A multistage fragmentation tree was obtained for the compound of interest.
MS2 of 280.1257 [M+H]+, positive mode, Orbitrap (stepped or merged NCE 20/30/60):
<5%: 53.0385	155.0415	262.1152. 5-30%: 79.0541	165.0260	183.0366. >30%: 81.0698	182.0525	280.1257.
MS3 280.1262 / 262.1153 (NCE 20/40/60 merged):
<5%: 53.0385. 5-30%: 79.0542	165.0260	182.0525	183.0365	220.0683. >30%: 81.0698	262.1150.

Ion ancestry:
C14H16F2N3O+, minus H2O gives C14H14F2N3+
{"formula": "C14H15F2N3O", "smiles": "OC1CCC(Nc2cnc3cc(F)c(F)cc3n2)CC1"}
